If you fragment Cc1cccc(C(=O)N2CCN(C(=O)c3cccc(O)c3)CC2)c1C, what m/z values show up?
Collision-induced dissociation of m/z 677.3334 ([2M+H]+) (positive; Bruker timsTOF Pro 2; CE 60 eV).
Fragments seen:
105.0698;10 | 121.0280;6 | 133.0653;100
CCS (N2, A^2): 252.1
